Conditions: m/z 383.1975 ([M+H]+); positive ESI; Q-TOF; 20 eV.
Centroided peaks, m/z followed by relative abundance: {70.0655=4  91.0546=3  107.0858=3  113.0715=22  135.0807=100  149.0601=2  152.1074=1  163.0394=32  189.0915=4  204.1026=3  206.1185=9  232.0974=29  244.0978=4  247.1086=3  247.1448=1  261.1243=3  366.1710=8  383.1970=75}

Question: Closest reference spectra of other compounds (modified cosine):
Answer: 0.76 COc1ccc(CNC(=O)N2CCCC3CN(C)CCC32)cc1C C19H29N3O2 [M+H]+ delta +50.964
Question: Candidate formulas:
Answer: C19H27FN2O5 (-0.5 ppm), C20H31O5P (-1.8 ppm), C22H26N2O4 (+2.5 ppm), C19H27F5O2 (-7.6 ppm), C20H26N6S (-9.8 ppm); 71 CHNOPSFCl formulas within 10 ppm
Question: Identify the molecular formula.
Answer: C22H26N2O4
Question: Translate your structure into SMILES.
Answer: CCOc1ccccc1CNC(=O)N1CCCC1c1cccc2c1OCCO2
Question: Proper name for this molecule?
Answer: 2-(2,3-dihydro-1,4-benzodioxin-5-yl)-N-[(2-ethoxyphenyl)methyl]pyrrolidine-1-carboxamide
